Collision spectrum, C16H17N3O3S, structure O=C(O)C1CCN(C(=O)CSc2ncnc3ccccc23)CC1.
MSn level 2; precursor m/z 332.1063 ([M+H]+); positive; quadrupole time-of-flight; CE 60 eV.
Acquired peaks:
large (> 30 %): 82.0653 [C5H8N+] 131.0610 [C8H7N2+] 142.0868 [C7H12NO2+] | medium (5–30 %): 67.0543 [C5H7+] 80.0497 [C5H6N+] 81.0338 [C5H5O+] 84.0807 [C5H10N+] 96.0810 [C6H10N+] 99.0441 [C5H7O2+] 129.0452 [C8H5N2+] 175.0330 [C9H7N2S+] | small (≤ 5 %): 67.0420 [C4H5N+] 102.0338 104.0497 [C7H6N+] 118.0532 128.0707 [C6H10NO2+]
